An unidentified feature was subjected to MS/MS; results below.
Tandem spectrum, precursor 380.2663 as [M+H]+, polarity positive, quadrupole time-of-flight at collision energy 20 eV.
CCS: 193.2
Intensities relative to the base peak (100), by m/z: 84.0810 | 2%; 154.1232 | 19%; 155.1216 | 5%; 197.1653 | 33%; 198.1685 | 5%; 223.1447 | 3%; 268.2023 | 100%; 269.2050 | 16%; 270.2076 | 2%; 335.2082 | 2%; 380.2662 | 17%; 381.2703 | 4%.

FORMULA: C19H33N5O3
SMILES: CCNC(=O)N1CCC(NC(c2nc(C(C)C)no2)C2CCOCC2)CC1
NAME: N-ethyl-4-{[(oxan-4-yl)[3-(propan-2-yl)-1,2,4-oxadiazol-5-yl]methyl]amino}piperidine-1-carboxamide
